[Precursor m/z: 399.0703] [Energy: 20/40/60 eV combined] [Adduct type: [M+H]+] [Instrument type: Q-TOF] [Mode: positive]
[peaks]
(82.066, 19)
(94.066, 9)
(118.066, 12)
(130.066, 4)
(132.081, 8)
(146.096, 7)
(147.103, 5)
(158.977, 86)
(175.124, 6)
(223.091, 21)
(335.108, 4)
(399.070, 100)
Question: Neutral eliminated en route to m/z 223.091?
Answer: C7H6Cl2O
Question: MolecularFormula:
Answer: C18H20Cl2N2O2S
Question: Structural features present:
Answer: sulfonamide, benzene ring, pyridine, piperidine, aryl chloride
Question: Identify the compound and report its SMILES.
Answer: O=S(=O)(Cc1c(Cl)cccc1Cl)N1CCC(Cc2cccnc2)CC1
